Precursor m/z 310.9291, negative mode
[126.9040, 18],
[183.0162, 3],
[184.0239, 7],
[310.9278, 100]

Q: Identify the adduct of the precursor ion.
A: [M-H]-
Q: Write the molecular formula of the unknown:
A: C8H4F3IN2
Q: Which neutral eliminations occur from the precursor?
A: I (an iodine radical) to 184.0239; HI (hydrogen iodide) to 183.0162
Q: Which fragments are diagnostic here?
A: 126.9040 = iodide
Q: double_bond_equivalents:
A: 6
Q: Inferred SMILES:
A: FC(F)(F)c1ccc2c(I)[nH]nc2c1
Q: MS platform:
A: Orbitrap ID-X
Q: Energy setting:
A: 20% (normalized)
